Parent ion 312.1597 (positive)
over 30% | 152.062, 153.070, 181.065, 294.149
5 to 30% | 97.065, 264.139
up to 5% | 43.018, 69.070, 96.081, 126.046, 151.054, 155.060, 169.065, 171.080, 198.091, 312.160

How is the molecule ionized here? [M+H]+. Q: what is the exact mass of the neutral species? 311.1521. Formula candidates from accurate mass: C10H23FN5O3P (+0.5 ppm), C19H21NO3 (+0.9 ppm), C13H27Cl2N3O (-2.2 ppm), C11H25N3O5S (+3.0 ppm); 14 CHNOPSFCl formulas within 5 ppm. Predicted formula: C19H21NO3. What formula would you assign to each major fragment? 294.149 C19H20NO2+, 264.139 C18H18NO+, 181.065 C13H9O+, 153.070 C12H9+, 152.062 C12H8+, 151.054 C12H7+, 97.065 C6H9O+, 96.081 C6H10N+. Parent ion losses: H2O (water) to 294.149. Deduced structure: O=C(NCC1(O)CCOCC1)c1ccc(-c2ccccc2)cc1. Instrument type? Orbitrap ID-X, MSn scans merged into one pseudo-MS2. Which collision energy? NCE 15/20/40/60 merged.
